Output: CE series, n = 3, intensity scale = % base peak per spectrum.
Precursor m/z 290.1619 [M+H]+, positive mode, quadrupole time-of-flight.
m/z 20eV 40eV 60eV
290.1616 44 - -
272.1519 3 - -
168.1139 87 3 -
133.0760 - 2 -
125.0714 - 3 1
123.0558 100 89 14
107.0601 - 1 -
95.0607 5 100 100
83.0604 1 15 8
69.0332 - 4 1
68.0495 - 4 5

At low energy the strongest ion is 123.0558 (C6H7N2O+), but at high energy 95.0607 (C5H7N2+) outgrows it.
FRAGMENTS: 168.1139 C8H14N3O+; 123.0558 C6H7N2O+; 95.0607 C5H7N2+; 83.0604 C4H7N2+
FORMULA: C14H19N5O2
SMILES: Cc1cnn(C2C(O)CC2NC(=O)Cc2nc[nH]c2C)c1
